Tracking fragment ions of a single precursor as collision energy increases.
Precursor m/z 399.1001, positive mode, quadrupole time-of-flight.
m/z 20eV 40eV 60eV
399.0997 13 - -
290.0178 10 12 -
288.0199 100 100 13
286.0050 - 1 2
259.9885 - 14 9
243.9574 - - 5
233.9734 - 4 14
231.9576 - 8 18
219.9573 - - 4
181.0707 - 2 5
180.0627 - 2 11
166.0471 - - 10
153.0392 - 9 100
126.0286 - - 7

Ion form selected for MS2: [M+H]+. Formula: C17H21BrF2N4. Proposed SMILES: Cn1ccc(CNCc2c(Br)cc(F)c(F)c2N2CCCCC2)n1.
